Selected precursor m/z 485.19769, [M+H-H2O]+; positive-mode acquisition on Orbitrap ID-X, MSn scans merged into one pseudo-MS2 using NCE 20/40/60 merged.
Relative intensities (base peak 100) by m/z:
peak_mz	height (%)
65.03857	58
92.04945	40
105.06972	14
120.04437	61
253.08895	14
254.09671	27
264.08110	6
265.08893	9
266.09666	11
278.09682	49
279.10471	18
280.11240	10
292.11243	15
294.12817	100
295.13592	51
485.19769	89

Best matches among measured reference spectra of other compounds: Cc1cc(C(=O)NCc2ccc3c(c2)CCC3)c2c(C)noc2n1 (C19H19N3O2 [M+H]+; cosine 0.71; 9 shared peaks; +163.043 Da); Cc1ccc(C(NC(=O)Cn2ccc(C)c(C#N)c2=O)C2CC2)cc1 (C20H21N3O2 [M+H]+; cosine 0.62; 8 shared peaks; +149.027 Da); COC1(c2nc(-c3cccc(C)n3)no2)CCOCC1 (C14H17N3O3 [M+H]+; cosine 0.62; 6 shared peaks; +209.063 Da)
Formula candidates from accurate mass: C31H26N4O3 (+1.0 ppm), C16H35F4N4O5PS (+1.6 ppm), C22H32ClF5N2O3 (-2.4 ppm), C22H31N8O2PS (-3.7 ppm), C19H36Cl2F4N2O4 (+4.3 ppm); 169 CHNOPSFCl formulas within 5 ppm
Formula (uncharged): C31H26N4O3
Translate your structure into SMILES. Cc1c(-c2ccc(C(N)=O)c3[nH]c4cc(C(C)(C)O)ccc4c23)cccc1-n1cnc2ccccc2c1=O
